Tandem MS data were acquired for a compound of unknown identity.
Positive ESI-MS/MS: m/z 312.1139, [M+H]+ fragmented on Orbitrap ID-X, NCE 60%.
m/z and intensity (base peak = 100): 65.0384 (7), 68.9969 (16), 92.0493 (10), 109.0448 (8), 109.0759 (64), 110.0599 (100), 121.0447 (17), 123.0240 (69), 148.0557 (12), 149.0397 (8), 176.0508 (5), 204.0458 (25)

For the [M+H]+ case the neutral comes to 312.1139 - 1.0073 = 311.1066 Da.
Formula: C17H14FN3O2, -1.2 ppm, RDBE 12 (one of 23 candidates at 5 ppm).
Consistent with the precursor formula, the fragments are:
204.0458 C11H7FNO2+, loss of C6H8N2
148.0557 C9H7FN+, loss of C8H8N2O2
109.0759 C6H9N2+, loss of C11H6FNO2
109.0448 C7H6F+, loss of C10H9N3O2; fluorobenzyl
92.0493 C6H6N+, loss of C11H9FN2O2
Candidate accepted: O=C(Cc1cc(-c2ccccc2F)on1)NCc1ccccn1, C17H14FN3O2.
